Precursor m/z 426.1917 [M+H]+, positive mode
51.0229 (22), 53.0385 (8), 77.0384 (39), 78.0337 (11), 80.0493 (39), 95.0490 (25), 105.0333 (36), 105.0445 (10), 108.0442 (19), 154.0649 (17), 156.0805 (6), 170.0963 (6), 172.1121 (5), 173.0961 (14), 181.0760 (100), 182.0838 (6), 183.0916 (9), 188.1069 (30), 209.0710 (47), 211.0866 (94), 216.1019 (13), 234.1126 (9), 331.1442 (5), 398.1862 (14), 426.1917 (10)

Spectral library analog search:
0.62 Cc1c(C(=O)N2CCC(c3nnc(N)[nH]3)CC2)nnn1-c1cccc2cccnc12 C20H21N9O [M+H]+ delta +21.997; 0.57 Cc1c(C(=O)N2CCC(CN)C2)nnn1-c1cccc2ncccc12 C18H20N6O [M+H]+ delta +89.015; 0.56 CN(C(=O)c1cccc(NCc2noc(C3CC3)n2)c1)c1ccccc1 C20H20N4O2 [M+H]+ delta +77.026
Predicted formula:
C25H23N5O2
Write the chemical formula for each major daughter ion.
188.1069 C12H14NO+; 154.0649 C11H8N+; 108.0442 C6H6NO+; 105.0333 C7H5O+; 95.0490 C6H7O+; 80.0493 C5H6N+; 77.0384 C6H5+; 51.0229 C4H3+
Diagnostic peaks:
105.0333 = benzoyl, 77.0384 = phenyl
Compute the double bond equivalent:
17
Which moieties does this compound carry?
amide; ketone; benzene ring; piperidine
Deduced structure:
C1CC(C(=O)c2ccccc2)CCN1C(=O)c1nnn(-c2ccccc2)c1-n1cccc1
Instrument:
Orbitrap ID-X, MSn scans merged into one pseudo-MS2
CE:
stepped or merged NCE 15/20/40/60
